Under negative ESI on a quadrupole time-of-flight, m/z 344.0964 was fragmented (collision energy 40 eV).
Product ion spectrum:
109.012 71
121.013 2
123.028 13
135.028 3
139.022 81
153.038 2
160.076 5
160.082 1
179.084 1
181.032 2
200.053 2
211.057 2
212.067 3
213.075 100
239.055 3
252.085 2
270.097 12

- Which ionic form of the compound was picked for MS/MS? [M-H]-
- If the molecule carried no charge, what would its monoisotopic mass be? 345.1035
- Give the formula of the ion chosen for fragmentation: C18H18NO4S-
- Fragmentation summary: 270.097 C16H16NOS-; 160.076 C10H10NO-; 139.022 C7H7OS-; 123.028 C7H7S-; 109.012 C6H5S-
- Suggest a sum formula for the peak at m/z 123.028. C7H7S-
- Going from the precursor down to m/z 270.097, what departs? C2H2O3
- Based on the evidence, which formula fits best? C18H19NO4S
- Unsaturation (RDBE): 10
- Key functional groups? carboxylic acid, amide, benzene ring, thiophene
- Top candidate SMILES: Cc1ccc(CN(CC(=O)O)C(=O)c2cc3c(s2)CCOC3)cc1
